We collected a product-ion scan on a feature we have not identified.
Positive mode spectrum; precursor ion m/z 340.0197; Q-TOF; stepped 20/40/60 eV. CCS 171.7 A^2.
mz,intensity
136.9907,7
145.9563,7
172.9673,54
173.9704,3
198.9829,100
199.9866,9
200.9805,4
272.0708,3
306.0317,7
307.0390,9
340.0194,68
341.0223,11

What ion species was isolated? [M+H]+
Calculate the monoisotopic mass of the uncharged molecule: 339.0112
Major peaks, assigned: 198.9829 C8H5Cl2N2+
Neutral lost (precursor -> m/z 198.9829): C5H7N3S
Composition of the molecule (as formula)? C13H11Cl2N5S
Structure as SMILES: Cc1cc(N)nc(SCc2cn3cc(Cl)cc(Cl)c3n2)n1
